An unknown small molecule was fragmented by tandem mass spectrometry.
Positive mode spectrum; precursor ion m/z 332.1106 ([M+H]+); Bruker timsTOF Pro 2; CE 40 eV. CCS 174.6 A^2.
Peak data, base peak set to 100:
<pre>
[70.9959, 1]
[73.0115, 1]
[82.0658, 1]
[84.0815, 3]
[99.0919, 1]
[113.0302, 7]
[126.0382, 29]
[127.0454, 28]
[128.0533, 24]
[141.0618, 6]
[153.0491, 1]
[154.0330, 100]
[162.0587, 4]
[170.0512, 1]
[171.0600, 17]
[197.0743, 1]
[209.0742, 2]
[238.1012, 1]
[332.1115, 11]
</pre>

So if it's [M+H]+, the molecule itself is 332.1106 - 1.0073 = 331.1033 Da.
Mass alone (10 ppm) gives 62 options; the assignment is C13H21N3O3S2, error +2.7 ppm, RDBE 5.
Major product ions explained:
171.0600 C7H11N2OS+, loss of C6H11NO2S
154.0330 C7H8NOS+, loss of C6H14N2O2S
128.0533 C6H10NS+, loss of C7H12N2O3S
127.0454 C6H9NS+, loss of C7H13N2O3S
126.0382 C6H8NS+, loss of C7H14N2O3S
Cleavage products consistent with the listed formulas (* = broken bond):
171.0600 *NC(=O)c1sc(CC)nc1C
154.0330 *C(=O)c1sc(CC)nc1C
128.0533 *c1sc(CC)nc1C
127.0454 *c1sc(CC)nc1C
In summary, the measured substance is CCc1nc(C)c(C(=O)NC2CCCN(S(C)(=O)=O)C2)s1, of composition C13H21N3O3S2.
Spatial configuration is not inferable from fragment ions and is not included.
